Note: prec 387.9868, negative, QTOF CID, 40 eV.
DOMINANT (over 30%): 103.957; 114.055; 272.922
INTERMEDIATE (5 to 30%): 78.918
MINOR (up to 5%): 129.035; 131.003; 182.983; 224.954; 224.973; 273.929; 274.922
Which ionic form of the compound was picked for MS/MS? [M-H]-. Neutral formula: C14H16BrNO5S. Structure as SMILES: O=C(O)C1CCN(C(=O)CS(=O)(=O)Cc2ccc(Br)cc2)C1. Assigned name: 1-{2-[(4-bromophenyl)methanesulfonyl]acetyl}pyrrolidine-3-carboxylic acid.
